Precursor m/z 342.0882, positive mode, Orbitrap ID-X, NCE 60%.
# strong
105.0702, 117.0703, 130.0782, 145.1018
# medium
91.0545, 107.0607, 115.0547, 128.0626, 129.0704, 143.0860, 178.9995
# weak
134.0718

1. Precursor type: [M+H]+
2. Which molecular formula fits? C15H14F3N3OS
3. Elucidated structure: C1CC1(C(=O)Nc1nnc(C(F)(F)F)s1)c1cc(C)cc(C)c1
